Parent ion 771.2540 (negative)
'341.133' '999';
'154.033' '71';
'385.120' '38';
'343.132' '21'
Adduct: [2M-H]-
Formula: C20H22N2O4S
Groups: carboxylic acid; amide; benzene ring; piperidine; thiophene
Smiles: c1(CNC(C)=O)ccc(C(=O)N2CCC(C(=O)O)(c3ccccc3)CC2)s1
Name: 1-[5-(acetamidomethyl)thiophene-2-carbonyl]-4-phenylpiperidine-4-carboxylic acid
Instrument: Bruker timsTOF Pro 2
Collision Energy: 40 eV
Ccs: 271.0
